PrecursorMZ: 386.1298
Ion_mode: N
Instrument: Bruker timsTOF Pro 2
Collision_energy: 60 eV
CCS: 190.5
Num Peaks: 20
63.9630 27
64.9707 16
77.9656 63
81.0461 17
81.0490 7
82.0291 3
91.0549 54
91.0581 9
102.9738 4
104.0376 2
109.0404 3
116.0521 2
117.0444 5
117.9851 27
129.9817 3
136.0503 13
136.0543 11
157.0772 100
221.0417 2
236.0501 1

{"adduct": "[M-H]-", "candidate_formulas": "C18H21N5O3S (+1.5 ppm), C8H22ClF4N9S (+7.0 ppm), C15H22ClF4N3O2 (+8.8 ppm); 111 CHNOPSFCl formulas within 10 ppm", "formula": "C18H21N5O3S", "fragments": "157.0772 C10H9N2-, 91.0549 C7H7-, 77.9656 NO2S-", "smiles": "Cn1cc(C2OCCC2NS(=O)(=O)c2cnn(Cc3ccccc3)c2)cn1"}
